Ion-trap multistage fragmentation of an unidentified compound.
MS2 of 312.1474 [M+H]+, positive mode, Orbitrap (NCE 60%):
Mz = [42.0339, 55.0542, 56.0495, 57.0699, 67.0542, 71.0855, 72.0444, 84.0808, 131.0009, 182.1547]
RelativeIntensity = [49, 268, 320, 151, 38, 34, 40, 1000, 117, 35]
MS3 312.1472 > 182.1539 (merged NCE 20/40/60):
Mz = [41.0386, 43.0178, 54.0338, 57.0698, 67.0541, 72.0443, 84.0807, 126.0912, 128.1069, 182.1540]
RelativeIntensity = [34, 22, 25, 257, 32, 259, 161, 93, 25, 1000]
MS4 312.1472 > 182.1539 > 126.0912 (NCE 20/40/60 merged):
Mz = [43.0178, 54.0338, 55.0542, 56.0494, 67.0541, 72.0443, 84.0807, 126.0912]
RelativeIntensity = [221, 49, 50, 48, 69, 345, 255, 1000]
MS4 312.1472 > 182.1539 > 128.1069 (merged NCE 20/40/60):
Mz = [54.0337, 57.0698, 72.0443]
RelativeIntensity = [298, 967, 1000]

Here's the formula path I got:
C15H23ClN3O2+ -(C4H3ClN2O)-> C11H20NO+ -(C4H8)-> C7H12NO+
C15H23ClN3O2+ -(C4H3ClN2O)-> C11H20NO+ -(C4H6)-> C7H14NO+
{"formula": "C15H22ClN3O2", "smiles": "CC(C)(C)CC(=O)N1CCC(Oc2ncc(Cl)cn2)CC1"}
